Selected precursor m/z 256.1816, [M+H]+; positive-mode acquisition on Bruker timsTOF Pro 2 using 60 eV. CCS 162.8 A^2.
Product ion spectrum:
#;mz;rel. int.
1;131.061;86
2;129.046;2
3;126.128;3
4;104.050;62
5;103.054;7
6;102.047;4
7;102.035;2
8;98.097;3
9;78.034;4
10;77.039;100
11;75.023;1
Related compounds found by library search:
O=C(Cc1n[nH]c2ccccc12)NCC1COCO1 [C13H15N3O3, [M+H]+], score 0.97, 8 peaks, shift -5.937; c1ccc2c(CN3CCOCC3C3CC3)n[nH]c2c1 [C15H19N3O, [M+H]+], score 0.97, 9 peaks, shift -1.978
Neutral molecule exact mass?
255.1735
What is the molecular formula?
C16H21N3
Annotate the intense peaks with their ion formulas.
131.061 C8H7N2+; 77.039 C6H5+
What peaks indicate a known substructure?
77.039 = phenyl
Write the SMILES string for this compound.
c1ccc2c(CN3CCC4(CCC4)CC3)n[nH]c2c1
